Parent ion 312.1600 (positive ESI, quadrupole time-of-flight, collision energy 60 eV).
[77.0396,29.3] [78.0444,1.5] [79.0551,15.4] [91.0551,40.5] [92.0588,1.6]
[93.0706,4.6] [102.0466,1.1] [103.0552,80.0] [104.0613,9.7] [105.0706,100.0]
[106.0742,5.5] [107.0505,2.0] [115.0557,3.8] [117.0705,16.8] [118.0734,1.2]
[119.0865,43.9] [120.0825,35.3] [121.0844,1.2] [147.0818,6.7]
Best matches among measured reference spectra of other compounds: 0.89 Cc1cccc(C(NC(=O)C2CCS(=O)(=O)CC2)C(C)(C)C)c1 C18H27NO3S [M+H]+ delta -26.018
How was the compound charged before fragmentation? [M+H]+
Empirical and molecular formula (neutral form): C19H21NO3
Which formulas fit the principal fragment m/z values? 119.0865 C9H11+; 105.0706 C8H9+; 103.0552 C8H7+
What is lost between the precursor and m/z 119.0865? C10H11NO3
Molecule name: 3-[3-(2-methylphenyl)propanamido]-2-phenylpropanoic acid
Predicted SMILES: Cc1ccccc1CCC(=O)NCC(C(=O)O)c1ccccc1
